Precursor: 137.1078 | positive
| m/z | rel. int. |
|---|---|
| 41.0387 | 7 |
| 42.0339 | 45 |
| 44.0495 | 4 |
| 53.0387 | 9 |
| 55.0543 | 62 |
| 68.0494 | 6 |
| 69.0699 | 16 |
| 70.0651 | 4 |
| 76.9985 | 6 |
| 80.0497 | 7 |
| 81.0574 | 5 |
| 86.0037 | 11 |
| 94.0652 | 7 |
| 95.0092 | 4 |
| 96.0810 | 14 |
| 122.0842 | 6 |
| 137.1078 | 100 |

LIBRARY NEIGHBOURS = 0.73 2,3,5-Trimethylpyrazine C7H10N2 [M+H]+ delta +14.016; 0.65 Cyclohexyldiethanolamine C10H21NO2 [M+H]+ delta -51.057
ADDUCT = [M+H]+
NEUTRAL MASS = 136.1000
CANDIDATE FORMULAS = C8H12N2 (+3.5 ppm), C5H13FN2O (-4.9 ppm)
FORMULA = C8H12N2
FRAGMENTS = 122.0842 C7H10N2+
RDBE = 4
INSTRUMENT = Orbitrap ID-X
COLLISION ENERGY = 45% (normalized)
